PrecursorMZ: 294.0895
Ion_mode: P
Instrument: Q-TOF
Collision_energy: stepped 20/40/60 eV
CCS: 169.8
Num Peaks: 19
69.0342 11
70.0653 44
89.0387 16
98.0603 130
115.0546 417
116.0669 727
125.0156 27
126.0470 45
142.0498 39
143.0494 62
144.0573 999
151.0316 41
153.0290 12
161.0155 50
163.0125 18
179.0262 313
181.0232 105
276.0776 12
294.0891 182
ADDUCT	[M+H]+
NEUTRAL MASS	293.0819
PRECURSOR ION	C15H17ClNO3+
FRAGMENTS	179.0262 C10H8ClO+; 161.0155 C10H6Cl+; 151.0316 C9H8Cl+; 143.0494 C10H7O+; 126.0470 C10H6+; 115.0546 C9H7+; 98.0603 C5H8NO+; 70.0653 C4H8N+
DIAGNOSTIC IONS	125.0156 = chlorobenzyl; 70.0653 = pyrrolinium (proline/pyrrolidine immonium)
FORMULA	C15H16ClNO3
RDBE	8
GROUPS	carboxylic acid, amide, benzene ring, pyrrolidine, aryl chloride
SMILES	O=C(O)C1CCN(C(=O)C2CC2c2cccc(Cl)c2)C1
